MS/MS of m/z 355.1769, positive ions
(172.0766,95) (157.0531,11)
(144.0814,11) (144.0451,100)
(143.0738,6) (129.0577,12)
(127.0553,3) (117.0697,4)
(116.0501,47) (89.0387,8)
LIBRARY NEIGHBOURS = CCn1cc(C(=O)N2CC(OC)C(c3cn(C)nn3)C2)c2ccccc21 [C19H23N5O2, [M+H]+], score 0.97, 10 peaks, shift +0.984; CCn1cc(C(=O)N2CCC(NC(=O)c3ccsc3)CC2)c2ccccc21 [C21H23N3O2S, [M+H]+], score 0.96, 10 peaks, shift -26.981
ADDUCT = [M+H]+
NEUTRAL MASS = 354.1692
FORMULA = C19H22N4O3
PRECURSOR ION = C19H23N4O3+
SMILES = CCn1cc(C(=O)N2CC(C)OC(c3nnc(C)o3)C2)c2ccccc21
NAME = 1-ethyl-3-[(2R,6R)-2-methyl-6-(5-methyl-1,3,4-oxadiazol-2-yl)morpholine-4-carbonyl]-1H-indole
INSTRUMENT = Bruker timsTOF Pro 2
COLLISION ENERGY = 60 eV
CCS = 183.1
